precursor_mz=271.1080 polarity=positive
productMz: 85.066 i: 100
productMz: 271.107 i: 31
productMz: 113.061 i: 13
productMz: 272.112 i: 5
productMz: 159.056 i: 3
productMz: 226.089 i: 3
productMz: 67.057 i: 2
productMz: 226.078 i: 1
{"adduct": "[M+H]+", "formula": "C15H14N2O3", "smiles": "c1ccc2oc(-c3noc(C4CCOCC4)n3)cc2c1", "instrument": "Bruker timsTOF Pro 2", "collision_energy": "20 eV", "ccs": "162.1"}
